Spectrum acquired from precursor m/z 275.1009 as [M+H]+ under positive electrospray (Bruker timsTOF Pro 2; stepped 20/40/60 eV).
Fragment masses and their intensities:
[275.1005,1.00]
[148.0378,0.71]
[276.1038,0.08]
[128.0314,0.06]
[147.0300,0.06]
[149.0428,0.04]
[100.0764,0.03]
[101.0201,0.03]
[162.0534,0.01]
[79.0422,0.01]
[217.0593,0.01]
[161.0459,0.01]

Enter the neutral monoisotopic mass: 274.0929. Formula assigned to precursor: C12H14F3N2O2+. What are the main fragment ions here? 148.0378 C6H5F3N+; 147.0300 C6H4F3N+. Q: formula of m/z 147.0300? C6H4F3N+. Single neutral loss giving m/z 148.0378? C6H9NO2. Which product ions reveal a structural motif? 100.0764 = methylene-morpholinium. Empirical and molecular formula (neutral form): C12H13F3N2O2. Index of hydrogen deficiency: 6. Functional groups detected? amide; pyridine; morpholine; trifluoromethyl. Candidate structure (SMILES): CC1CN(C(=O)c2ccncc2C(F)(F)F)CCO1.
